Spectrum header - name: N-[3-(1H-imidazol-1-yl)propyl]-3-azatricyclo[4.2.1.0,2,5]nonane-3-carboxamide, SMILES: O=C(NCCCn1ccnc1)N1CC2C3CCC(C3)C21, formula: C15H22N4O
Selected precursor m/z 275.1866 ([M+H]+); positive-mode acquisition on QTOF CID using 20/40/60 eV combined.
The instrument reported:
- high (>30%): 207.1498 [C12H19N2O+]
- mid (5-30%): 275.1872 [C15H23N4O+] 113.0715 [C5H9N2O+] 79.0543 [C6H7+] 150.0919 [C9H12NO+] 101.0713 [C4H9N2O+] 107.0860 [C8H11+] 179.1185 [C10H15N2O+] 85.0398 [C3H5N2O+] 77.0387 [C6H5+]
- low (<5%): 122.0970 [C8H12N+]
